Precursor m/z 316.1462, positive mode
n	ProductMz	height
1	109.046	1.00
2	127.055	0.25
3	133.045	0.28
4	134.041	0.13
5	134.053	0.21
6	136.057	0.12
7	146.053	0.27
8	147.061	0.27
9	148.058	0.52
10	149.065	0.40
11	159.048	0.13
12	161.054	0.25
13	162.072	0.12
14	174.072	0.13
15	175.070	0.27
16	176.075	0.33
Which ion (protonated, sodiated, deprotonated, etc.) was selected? [M+H]+. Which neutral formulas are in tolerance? C8H20F2N7O2P (+1.6 ppm), C17H18FN3O2 (+2.0 ppm), C15H23FNO3P (-3.3 ppm), C12H19ClFN7 (+4.7 ppm); 34 CHNOPSFCl formulas within 10 ppm. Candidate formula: C17H18FN3O2. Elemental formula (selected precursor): C17H19FN3O2+. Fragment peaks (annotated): 176.075 C10H9FN2+; 133.045 C9H6F+; 109.046 C7H6F+. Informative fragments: 109.046 = fluorobenzyl. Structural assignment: Cc1ccc(F)cc1C1(c2noc(CNC(=O)C3CC3)n2)CC1. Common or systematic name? N-({3-[1-(5-fluoro-2-methylphenyl)cyclopropyl]-1,2,4-oxadiazol-5-yl}methyl)cyclopropanecarboxamide. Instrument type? Bruker timsTOF Pro 2. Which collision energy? 60 eV. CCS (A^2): 169.9.
